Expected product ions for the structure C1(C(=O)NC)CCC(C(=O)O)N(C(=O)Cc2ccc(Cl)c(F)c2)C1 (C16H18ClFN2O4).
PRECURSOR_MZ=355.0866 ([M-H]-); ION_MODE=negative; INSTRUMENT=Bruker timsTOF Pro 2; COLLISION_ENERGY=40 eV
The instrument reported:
BEGIN PEAKS
#1 {185.094, 100} <C8H13N2O3->
#2 {139.088, 18} <C7H11N2O->
#3 {337.076, 11} <C16H15ClFN2O3->
#4 {110.061, 9} <C6H8NO->
#5 {141.103, 8} <C7H13N2O->
#6 {72.046, 5} <C3H6NO->
#7 {168.987, 5} <C8H3ClFO->
#8 {82.066, 4} <C5H8N->
#9 {167.083, 3} <C8H11N2O2->
END PEAKS
